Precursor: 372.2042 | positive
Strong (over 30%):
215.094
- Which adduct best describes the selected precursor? [M+H]+
- Formula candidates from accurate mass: C19H25N5O3 (+3.2 ppm), C15H31ClFN3O4 (-4.8 ppm), C14H23F2N9O (-6.6 ppm); 49 CHNOPSFCl formulas within 10 ppm
- Composition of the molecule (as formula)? C19H25N5O3
- What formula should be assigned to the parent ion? C19H26N5O3+
- Major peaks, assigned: 215.094 C11H11N4O+
- Contained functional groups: urea; pyridine; morpholine; pyrazole
- Write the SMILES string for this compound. Cc1ccnc(-n2nc(C)cc2NC(=O)N2CCOC3(CCCOC3)C2)c1
- Instrument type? Bruker timsTOF Pro 2
- CE: 20 eV
- CCS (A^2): 190.0
